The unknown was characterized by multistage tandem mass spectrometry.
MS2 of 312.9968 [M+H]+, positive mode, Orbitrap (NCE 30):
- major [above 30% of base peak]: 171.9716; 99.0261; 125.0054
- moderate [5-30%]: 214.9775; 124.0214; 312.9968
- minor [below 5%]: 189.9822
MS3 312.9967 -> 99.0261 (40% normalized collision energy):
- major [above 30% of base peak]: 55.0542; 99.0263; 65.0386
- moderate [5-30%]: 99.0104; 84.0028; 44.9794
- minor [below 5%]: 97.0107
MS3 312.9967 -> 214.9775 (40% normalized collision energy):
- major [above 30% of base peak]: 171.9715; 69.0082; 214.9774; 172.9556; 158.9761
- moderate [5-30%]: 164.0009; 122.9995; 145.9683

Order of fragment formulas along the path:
C13H11Cl2N2OS+ -(C8H4Cl2N2O)-> C5H7S+
C13H11Cl2N2OS+ -(C5H6S)-> C8H5Cl2N2O+
1. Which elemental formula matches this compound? C13H10Cl2N2OS
2. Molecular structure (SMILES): c1(C(=O)NN=Cc2c(Cl)cccc2Cl)sccc1C
